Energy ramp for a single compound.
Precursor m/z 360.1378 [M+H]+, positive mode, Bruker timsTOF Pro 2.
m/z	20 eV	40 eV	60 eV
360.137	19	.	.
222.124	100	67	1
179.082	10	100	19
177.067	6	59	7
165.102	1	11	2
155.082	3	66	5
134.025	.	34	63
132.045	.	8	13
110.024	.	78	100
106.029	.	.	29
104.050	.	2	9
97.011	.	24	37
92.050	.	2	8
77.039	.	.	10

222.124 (C11H16N3O2+) rules the low-energy spectrum, and 110.024 (C5H4NO2+) rules the high-energy one.
Q: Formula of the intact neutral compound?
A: C18H21N3O3S
Q: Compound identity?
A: N,N-dimethyl-5-{2-[3-(thiophen-3-yl)propanoyl]-2-azabicyclo[2.1.1]hexan-5-yl}-1,3-oxazole-4-carboxamide
Q: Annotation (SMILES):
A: CN(C)C(=O)c1ncoc1C1C2CC1N(C(=O)CCc1ccsc1)C2
